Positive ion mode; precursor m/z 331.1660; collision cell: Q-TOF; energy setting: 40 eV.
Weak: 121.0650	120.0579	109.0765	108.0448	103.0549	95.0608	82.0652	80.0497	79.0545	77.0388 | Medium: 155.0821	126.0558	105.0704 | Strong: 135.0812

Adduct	[M+H]+
Neutral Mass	330.1580
Formula	C18H22N2O4
Fragments	155.0821 C7H11N2O2+; 135.0812 C9H11O+; 126.0558 C6H8NO2+; 105.0704 C8H9+; 79.0545 C6H7+
Diagnostic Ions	77.0388 = phenyl
Groups	amide, alcohol, methoxy, benzene ring
Smiles	CC(CC(=O)N1CC(c2cc(CO)on2)C1)c1ccccc1OC
